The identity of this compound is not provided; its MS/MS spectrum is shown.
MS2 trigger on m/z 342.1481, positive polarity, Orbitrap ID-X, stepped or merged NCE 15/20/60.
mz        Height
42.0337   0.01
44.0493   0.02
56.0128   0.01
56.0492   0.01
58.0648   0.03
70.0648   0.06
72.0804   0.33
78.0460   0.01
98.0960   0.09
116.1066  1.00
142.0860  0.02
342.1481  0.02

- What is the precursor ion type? [M+H]+
- Neutral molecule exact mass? 341.1409
- Determine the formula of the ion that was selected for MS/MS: C15H24N3O4S+
- State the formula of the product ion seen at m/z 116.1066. C6H14NO+
- Assigned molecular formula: C15H23N3O4S
- Compute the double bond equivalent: 6
- What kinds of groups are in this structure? aniline nitrogen; sulfonamide; urea; benzene ring
- Which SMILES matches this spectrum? c1cc(CNC(=O)N2CCCOC(C)C2)cc(NS(C)(=O)=O)c1
